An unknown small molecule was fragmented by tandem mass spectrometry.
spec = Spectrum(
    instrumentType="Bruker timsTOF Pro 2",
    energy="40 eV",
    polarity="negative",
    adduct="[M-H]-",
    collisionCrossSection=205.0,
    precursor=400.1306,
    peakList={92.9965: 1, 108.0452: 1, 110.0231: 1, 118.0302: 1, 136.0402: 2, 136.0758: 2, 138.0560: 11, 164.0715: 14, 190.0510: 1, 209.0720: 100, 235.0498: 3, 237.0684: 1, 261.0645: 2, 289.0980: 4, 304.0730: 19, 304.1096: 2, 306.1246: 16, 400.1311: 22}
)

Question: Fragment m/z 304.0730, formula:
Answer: C17H10N3O3-
Question: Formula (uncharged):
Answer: C23H19N3O4
Question: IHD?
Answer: 16
Question: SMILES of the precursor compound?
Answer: O=C(Nc1ccc(-c2nc3ccccc3o2)cc1)C1CCCN1C(=O)c1ccco1
Question: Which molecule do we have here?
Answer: (2S)-N-[4-(1,3-benzoxazol-2-yl)phenyl]-1-(furan-2-carbonyl)pyrrolidine-2-carboxamide
